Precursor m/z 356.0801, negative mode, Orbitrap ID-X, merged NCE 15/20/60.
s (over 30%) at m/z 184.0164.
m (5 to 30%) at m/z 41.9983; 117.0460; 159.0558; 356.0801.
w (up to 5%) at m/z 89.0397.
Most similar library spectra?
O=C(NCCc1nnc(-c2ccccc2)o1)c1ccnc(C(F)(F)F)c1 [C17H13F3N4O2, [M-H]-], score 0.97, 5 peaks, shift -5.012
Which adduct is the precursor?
[M-H]-
Formula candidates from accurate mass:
C10H20ClN5O5S (0.0 ppm), C18H16ClN3O3 (-1.8 ppm), C12H16F4N3O3P (+2.3 ppm), C13H18F3NO5S (+4.5 ppm), C14H17FN3O5P (-4.5 ppm); 49 CHNOPSFCl formulas within 5 ppm
State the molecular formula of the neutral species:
C18H16ClN3O3
Ion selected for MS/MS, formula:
C18H15ClN3O3-
Write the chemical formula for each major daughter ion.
184.0164 C8H7ClNO2-, 159.0558 C9H7N2O-, 117.0460 C7H5N2-, 41.9983 CNO-
Any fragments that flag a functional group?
41.9983 = cyanate
Functional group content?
amide, methoxy, benzene ring, aryl chloride
Structure, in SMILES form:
COc1cc(Cl)cc(C(=O)NCCc2nnc(-c3ccccc3)o2)c1
